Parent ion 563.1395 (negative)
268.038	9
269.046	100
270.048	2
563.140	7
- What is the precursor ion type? [M-H]-
- What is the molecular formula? C26H28O14
- Natural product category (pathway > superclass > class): Shikimates and Phenylpropanoids > Flavonoids
- Can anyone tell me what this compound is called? apiin
- SMILES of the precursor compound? O=c1cc(-c2ccc(O)cc2)oc2cc(OC3OC(CO)C(O)C(O)C3OC3OCC(O)(CO)C3O)cc(O)c12
- Where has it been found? Petroselinum crispum, Linum salsoloides and 3 more
- Instrument: Orbitrap ID-X
- Which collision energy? NCE 20/45/60 merged
